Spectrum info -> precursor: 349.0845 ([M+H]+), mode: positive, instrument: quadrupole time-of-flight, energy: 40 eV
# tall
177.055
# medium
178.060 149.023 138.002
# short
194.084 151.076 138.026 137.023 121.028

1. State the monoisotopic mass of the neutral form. 348.0780
2. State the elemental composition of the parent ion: C16H17N2O5S+
3. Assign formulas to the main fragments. 177.055 C10H9O3+, 149.023 C8H5O3+, 138.002 C6H4NOS+, 137.023 C7H5O3+
4. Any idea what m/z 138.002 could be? C6H4NOS+
5. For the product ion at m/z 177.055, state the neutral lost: C6H8N2O2S
6. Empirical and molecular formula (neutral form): C16H16N2O5S
7. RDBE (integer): 10
8. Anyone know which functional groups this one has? carboxylic acid, amide, benzene ring, thiazole
9. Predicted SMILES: O=C(NCCc1nc(C(=O)O)cs1)c1ccc2c(c1)OCCCO2
